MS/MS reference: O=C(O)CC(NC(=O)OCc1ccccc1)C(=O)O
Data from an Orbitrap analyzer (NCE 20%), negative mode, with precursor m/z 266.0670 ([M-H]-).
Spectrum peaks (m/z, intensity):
>30%: 114.0186 [C4H4NO3-], 115.0027 [C4H3O4-], 158.0081 [C5H4NO5-]. 5-30%: 71.0131 [C3H3O2-]. <5%: 41.9980 [CNO-], 60.0084 [CH2NO2-], 70.0290 [C3H4NO-].
